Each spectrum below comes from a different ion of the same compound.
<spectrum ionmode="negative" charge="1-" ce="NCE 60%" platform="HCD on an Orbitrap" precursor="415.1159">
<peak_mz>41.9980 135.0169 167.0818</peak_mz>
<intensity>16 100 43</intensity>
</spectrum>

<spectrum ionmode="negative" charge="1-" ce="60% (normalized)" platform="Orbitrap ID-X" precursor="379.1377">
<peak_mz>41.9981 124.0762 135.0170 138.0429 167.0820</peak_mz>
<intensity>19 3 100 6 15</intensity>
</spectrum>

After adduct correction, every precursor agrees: 380.1465 from 415.1159 as [M+Cl]-; 380.1450 from 379.1377 as [M-H]-.
1. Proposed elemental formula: C18H19F3N4O2
2. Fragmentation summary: from the [M+Cl]- precursor, 167.0818 C8H11N2O2-, 135.0169 C4H2F3N2-, 41.9980 CNO-
3. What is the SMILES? n1ccc(C(F)(F)F)n1-c1cccc(C(=O)NC2(C(=O)NC)CCCC2)c1
